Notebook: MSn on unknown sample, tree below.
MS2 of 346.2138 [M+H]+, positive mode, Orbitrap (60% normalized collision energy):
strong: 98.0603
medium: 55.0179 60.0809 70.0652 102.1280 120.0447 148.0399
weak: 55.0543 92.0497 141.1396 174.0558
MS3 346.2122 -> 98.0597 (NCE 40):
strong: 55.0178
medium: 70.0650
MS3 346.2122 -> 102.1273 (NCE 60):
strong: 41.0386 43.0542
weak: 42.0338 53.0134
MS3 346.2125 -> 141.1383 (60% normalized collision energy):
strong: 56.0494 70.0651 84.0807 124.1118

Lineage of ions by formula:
C19H28N3O3+ -(C14H20N2O2)-> C5H8NO+
C19H28N3O3+ -(C13H12N2O3)-> C6H16N+
FORMULA	C19H27N3O3
SMILES	CCCN(C(=O)c1ccccc1NC(=O)C1CCCC(=O)N1)C(C)C
